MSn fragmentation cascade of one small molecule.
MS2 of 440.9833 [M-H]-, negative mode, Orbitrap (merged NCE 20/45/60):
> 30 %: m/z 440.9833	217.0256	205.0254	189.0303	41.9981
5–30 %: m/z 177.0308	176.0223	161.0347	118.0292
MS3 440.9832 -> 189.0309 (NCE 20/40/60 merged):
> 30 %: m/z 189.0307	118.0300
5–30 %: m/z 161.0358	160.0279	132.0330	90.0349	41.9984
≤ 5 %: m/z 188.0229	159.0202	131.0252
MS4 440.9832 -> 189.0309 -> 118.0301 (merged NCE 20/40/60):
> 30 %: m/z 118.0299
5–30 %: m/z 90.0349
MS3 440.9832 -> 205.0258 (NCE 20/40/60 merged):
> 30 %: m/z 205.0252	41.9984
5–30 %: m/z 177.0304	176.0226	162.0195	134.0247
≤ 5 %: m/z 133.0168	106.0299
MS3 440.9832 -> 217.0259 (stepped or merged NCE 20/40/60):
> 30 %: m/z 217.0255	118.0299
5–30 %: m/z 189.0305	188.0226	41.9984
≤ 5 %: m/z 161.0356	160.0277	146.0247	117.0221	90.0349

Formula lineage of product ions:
C18H10BrN4O5- -(C9H5BrN2O2)-> C9H5N2O3-
C18H10BrN4O5- -(C9H5BrN2O)-> C9H5N2O4-
C18H10BrN4O5- -(C8H5BrN2O)-> C10H5N2O4-
{"formula": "C18H11BrN4O5", "smiles": "O=c1[nH]c2cc3c(cc2c(=O)n1Cc1nc(-c2ccc(Br)cc2)no1)OCO3"}
